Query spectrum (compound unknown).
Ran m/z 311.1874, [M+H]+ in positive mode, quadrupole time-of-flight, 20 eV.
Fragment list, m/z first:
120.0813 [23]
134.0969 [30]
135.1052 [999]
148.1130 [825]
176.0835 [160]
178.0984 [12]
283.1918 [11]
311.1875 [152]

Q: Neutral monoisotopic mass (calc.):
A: 310.1794
Q: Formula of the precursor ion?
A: C18H23N4O+
Q: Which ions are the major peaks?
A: 176.0835 C9H10N3O+, 148.1130 C10H14N+, 135.1052 C9H13N+
Q: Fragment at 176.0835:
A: C9H10N3O+
Q: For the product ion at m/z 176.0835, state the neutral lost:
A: C9H13N
Q: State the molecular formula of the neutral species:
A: C18H22N4O
Q: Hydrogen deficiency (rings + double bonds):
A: 10
Q: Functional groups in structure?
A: aniline nitrogen, benzene ring, pyrazole
Q: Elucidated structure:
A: n1(C)ncc(-c2cc(CN(C)c3ccc(C)cc3C)on2)c1C
